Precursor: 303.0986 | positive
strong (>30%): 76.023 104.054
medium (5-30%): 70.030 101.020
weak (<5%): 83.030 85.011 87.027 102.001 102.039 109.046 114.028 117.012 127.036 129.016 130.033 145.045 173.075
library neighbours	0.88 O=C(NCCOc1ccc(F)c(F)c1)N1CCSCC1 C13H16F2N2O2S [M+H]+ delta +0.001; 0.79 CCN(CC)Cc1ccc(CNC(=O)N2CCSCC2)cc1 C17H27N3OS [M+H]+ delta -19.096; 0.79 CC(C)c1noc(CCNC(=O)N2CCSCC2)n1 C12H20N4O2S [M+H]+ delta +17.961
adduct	[M+H]+
neutral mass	302.0901
formula	C13H16F2N2O2S
rdbe	6
name	N-[2-(2,4-difluorophenoxy)ethyl]thiomorpholine-4-carboxamide
smiles	O=C(NCCOc1ccc(F)cc1F)N1CCSCC1
instrument	Bruker timsTOF Pro 2
collision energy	60 eV
